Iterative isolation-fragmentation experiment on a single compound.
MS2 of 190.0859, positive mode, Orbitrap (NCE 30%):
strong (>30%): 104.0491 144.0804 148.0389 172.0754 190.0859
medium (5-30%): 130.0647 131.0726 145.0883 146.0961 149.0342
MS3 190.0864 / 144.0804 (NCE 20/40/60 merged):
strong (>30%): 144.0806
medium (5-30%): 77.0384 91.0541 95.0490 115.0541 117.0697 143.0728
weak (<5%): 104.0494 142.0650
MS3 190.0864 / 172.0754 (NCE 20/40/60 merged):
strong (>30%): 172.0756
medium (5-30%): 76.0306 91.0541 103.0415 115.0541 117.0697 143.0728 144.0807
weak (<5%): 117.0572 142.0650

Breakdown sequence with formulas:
C11H12NO2+, minus CH2O2 gives C10H10N+
C11H12NO2+, minus H2O gives C11H10NO+
How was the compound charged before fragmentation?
[M+H]+
Which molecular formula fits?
C11H11NO2
Canonical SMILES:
O=C(O)c1ccc(N2CC=CC2)cc1
